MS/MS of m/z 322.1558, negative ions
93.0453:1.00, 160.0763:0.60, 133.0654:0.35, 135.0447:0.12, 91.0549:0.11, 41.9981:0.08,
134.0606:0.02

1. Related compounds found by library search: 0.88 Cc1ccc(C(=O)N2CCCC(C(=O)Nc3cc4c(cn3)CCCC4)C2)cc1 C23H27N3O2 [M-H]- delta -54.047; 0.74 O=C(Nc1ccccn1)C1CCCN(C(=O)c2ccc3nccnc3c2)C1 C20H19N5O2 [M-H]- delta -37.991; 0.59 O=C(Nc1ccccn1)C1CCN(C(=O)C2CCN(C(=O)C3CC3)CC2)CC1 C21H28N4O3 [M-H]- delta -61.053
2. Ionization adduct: [M-H]-
3. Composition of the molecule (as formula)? C19H21N3O2
4. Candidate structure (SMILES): Cc1ccc(C(=O)N2CCCC(C(=O)Nc3ccncc3)C2)cc1
5. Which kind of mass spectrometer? Orbitrap ID-X
6. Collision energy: 60% (normalized)
